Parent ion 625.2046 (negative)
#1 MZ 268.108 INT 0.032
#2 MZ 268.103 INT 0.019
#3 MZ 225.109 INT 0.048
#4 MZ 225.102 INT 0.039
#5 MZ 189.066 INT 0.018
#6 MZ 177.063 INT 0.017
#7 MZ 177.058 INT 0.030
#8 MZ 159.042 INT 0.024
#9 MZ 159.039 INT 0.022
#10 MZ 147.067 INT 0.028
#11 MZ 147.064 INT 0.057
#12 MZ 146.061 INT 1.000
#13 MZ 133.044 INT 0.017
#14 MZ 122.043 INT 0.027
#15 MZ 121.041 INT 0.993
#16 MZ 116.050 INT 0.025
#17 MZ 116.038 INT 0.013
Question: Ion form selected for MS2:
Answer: [2M-H]-
Question: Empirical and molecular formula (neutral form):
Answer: C16H15N3O4
Question: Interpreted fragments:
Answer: 268.108 C15H14N3O2-; 225.102 C14H13N2O-; 146.061 C9H8NO-; 121.041 C6H5N2O-
Question: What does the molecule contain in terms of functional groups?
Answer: carboxylic acid; amide; benzene ring; pyridine
Question: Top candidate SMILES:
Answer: NC(=O)C(Cc1ccccc1)NC(=O)c1cccc(C(=O)O)n1
Question: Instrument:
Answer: Bruker timsTOF Pro 2
Question: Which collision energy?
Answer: 60 eV
Question: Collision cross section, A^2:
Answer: 238.0
